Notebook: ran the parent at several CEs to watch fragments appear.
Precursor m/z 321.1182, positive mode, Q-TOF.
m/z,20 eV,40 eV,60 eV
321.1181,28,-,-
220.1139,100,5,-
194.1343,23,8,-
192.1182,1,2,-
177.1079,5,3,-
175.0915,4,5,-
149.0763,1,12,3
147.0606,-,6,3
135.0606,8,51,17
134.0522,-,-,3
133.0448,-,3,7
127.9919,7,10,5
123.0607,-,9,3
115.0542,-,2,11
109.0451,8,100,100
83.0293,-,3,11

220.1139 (C13H15FNO+) rules the low-energy spectrum, and 109.0451 (C7H6F+) rules the high-energy one.
{"adduct": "[M+H]+", "fragments": "220.1139 C13H15FNO+, 194.1343 C12H17FN+, 149.0763 C10H10F+, 135.0606 C9H8F+, 127.9919 C3H2N3OS+, 115.0542 C9H7+, 109.0451 C7H6F+", "formula": "C15H17FN4OS", "smiles": "c1(NC(=O)N2CCC(Cc3cccc(F)c3)CC2)nncs1"}
